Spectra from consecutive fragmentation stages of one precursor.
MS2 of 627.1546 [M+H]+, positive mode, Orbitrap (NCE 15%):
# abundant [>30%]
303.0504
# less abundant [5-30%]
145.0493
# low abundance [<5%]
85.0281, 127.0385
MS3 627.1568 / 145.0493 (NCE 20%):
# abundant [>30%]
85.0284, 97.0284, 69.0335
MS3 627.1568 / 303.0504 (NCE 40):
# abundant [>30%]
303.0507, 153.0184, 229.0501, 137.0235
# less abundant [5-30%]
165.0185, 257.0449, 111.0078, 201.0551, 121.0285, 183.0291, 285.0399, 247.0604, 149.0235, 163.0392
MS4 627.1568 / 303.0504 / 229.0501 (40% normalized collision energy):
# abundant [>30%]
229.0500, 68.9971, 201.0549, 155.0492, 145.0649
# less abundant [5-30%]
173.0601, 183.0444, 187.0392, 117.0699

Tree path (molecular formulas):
C27H31O17+, minus C21H22O13 gives C6H9O4+
C27H31O17+, minus C12H20O10 gives C15H11O7+
formula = C27H30O17
name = Baimaside
smiles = O=c1c(OC2OC(CO)C(O)C(O)C2OC2OC(CO)C(O)C(O)C2O)c(-c2ccc(O)c(O)c2)oc2cc(O)cc(O)c12
